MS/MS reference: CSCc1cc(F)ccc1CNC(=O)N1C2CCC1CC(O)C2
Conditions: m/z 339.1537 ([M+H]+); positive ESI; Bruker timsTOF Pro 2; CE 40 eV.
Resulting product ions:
> 30 %: [93.0703 [C7H9+]	123.0608 [C8H8F+]]
5–30 %: [77.0392	91.0549	110.0601 [C6H8NO+]	112.0767 [C6H10NO+]	128.1084 [C7H14NO+]	136.0760 [C8H10NO+]	154.0867 [C8H12NO2+]	169.0489 [C9H10FS+]]
≤ 5 %: [84.0822 [C5H10N+]	110.0975 [C7H12N+]	111.0807 [C7H11O+]]
Collision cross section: 180.4
